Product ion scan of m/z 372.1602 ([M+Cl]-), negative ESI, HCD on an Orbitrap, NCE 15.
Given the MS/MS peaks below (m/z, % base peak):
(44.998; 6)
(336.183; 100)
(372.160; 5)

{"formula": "C19H23N5O", "smiles": "Cc1ccc(C2(CNc3nc4[nH]ncc4c(=O)[nH]3)CCCC2)c(C)c1"}
